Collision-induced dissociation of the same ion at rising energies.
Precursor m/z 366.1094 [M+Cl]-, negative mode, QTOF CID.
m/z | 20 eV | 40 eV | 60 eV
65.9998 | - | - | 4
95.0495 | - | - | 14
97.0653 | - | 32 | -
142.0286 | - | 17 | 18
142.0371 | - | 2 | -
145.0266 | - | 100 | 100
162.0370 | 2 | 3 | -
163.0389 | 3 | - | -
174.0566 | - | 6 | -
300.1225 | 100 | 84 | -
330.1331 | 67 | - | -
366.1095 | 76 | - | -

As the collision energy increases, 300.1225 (C15H17F3NO2-) gives way to 145.0266 (C7H4F3-) as the dominant ion.
1. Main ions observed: 330.1331 C16H19F3NO3-, 300.1225 C15H17F3NO2-, 145.0266 C7H4F3-, 97.0653 C6H9O-, 95.0495 C6H7O-
2. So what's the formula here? C16H20F3NO3
3. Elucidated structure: C(=O)(NC(CO)c1ccccc1C(F)(F)F)C1(O)CCCCC1
4. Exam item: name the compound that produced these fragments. 1-hydroxy-N-{2-hydroxy-1-[2-(trifluoromethyl)phenyl]ethyl}cyclohexane-1-carboxamide
